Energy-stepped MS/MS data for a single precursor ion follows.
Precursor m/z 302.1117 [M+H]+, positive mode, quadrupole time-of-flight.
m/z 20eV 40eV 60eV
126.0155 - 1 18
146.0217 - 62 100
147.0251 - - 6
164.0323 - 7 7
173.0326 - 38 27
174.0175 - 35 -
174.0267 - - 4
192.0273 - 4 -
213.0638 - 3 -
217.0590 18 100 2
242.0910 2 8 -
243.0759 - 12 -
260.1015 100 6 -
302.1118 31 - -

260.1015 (C11H13F3N3O+) rules the low-energy spectrum, and 146.0217 (C6H3F3N+) rules the high-energy one.
1. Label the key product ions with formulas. 260.1015 C11H13F3N3O+, 243.0759 C11H10F3N2O+, 217.0590 C9H8F3N2O+, 174.0175 C7H3F3NO+, 173.0326 C7H4F3N2+, 146.0217 C6H3F3N+, 126.0155 C6H2F2N+
2. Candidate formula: C13H14F3N3O2
3. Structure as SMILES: CC(=O)N1CCN(C(=O)c2ccc(C(F)(F)F)cn2)CC1
4. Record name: 1-{4-[5-(trifluoromethyl)pyridine-2-carbonyl]piperazin-1-yl}ethan-1-one
